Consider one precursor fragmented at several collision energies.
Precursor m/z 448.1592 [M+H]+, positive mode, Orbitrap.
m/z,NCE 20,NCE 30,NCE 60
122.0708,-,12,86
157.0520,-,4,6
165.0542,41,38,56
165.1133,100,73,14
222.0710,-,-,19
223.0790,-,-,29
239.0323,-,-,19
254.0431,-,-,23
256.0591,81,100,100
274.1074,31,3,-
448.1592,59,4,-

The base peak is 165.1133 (C8H13N4+) when the collision energy is low and 256.0591 (C15H11FNS+) when it is high.
Q: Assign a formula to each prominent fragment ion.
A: 274.1074 C16H12N5+; 256.0591 C15H11FNS+; 254.0431 C15H9FNS+; 239.0323 C15H8FS+; 165.1133 C8H13N4+; 122.0708 C6H8N3+
Q: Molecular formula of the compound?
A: C24H22FN5OS
Q: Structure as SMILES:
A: O=C(Cc1c(Sc2cccc(F)c2)[nH]c2ccccc12)N1CCN(c2ncccn2)CC1
Q: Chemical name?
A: 2-{2-[(3-FLUOROPHENYL)SULFANYL]-1H-INDOL-3-YL}-1-[4-(PYRIMIDIN-2-YL)PIPERAZIN-1-YL]ETHAN-1-ONE
